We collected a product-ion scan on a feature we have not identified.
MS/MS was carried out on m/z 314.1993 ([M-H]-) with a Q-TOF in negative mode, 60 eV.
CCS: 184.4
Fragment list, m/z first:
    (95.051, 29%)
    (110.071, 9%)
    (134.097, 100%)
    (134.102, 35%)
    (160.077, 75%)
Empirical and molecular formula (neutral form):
C17H25N5O
Proposed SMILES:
Cc1cc(C)c(NC(=O)CN(C)Cc2nnc(C)n2C)c(C)c1
